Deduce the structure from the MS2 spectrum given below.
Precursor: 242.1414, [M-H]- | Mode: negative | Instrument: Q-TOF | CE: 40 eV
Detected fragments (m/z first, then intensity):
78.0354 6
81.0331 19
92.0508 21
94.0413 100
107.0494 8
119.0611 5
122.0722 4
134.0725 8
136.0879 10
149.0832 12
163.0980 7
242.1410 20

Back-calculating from [M-H]-, 242.1414 + 1.0073 yields a neutral mass of 243.1487 Da.
For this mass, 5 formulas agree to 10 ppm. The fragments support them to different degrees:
C13H17N5 +1.2 ppm, 100%
C10H18FN5O -3.5 ppm, 100%
C12H22ClN3 -6.4 ppm, 84%
C12H21NO4 +6.7 ppm, 21%
C7H19F2N5O2 -8.2 ppm, 0%
Equal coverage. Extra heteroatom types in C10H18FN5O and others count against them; C13H17N5 stands (+1.2 ppm, RDBE 8).
Working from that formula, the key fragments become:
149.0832 C7H9N4-, loss of C6H7N
136.0879 C7H10N3-, loss of C6H6N2
134.0725 C7H8N3-, loss of C6H8N2
107.0494 C5H5N3-, loss of C8H11N2
94.0413 C4H4N3-, loss of C9H12N2
92.0508 C6H6N-, loss of C7H10N4
81.0331 C3H3N3-, loss of C10H13N2
Parts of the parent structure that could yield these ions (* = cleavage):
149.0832 *N1CCCCC1c1nc[nH]n1
136.0879 *CCCCC(*)c1nc[nH]n1
134.0725 *CCCCC(*)c1nc[nH]n1
107.0494 *CCC(*)c1nc[nH]n1
This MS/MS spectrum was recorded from c1cc(CN2CCCCC2c2nc[nH]n2)ccn1, which has the formula C13H17N5.
Stereoisomers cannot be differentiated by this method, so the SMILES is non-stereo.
